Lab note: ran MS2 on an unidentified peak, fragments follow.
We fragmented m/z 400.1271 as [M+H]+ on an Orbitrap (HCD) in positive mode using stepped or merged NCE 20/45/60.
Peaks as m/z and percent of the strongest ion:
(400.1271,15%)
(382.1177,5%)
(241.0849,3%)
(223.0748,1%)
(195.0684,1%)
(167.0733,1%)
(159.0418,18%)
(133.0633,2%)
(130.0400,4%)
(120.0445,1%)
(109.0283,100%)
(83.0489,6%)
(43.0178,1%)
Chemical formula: C21H16F3N3O2
Which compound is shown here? NP-G2-044
Inferred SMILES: Cc1occc1C(=O)Nc1nn(Cc2ccc(C(F)(F)F)cc2)c2ccccc12
